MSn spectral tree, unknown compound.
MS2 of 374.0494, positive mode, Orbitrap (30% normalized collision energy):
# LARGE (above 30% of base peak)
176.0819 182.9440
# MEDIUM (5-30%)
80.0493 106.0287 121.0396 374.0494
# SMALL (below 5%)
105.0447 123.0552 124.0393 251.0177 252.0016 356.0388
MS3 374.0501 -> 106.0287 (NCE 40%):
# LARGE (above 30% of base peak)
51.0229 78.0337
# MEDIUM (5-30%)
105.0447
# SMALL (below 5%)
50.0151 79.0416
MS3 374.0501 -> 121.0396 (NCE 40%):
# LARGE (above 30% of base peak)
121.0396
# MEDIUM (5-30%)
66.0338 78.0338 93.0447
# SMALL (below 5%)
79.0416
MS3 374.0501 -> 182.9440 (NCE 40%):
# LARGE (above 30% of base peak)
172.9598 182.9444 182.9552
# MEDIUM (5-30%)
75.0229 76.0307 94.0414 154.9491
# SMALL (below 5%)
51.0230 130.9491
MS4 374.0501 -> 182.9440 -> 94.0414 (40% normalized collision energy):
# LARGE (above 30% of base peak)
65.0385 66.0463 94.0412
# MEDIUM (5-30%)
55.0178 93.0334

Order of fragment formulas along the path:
C17H17BrN3O2+ -(C11H13BrN2O)-> C6H4NO+
C17H17BrN3O2+ -(C11H12BrNO)-> C6H5N2O+
C17H17BrN3O2+ -(C10H13N3O)-> C7H4BrO+
- In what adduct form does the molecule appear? [M+H]+
- Predicted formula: C17H16BrN3O2
- Exam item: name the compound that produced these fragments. 5-(4-bromophenyl)-3-ethyl-1-isonicotinoyl-4,5-dihydro-1H-pyrazol-5-ol
- What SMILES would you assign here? CCC1=NN(C(=O)c2ccncc2)C(O)(c2ccc(Br)cc2)C1
